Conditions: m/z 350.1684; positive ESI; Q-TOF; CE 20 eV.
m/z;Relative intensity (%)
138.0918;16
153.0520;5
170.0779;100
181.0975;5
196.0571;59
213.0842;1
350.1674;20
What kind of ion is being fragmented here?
[M+H]+
What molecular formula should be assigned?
C18H21F2N3O2
Functional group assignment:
urea, benzene ring, aryl fluoride
Any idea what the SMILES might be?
Cc1noc(C)c1CC(C)NC(=O)N1CCc2c(F)ccc(F)c2C1
